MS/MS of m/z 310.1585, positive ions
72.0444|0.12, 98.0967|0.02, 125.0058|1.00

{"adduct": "[M+H]+", "formula": "C15H23N3O2S", "fragments": "125.0058 C6H5OS+, 72.0444 C3H6NO+", "smiles": "Cc1csc(C(=O)NCC2CCN(C(=O)N(C)C)CC2)c1", "instrument": "Orbitrap ID-X", "collision_energy": "NCE 60%"}
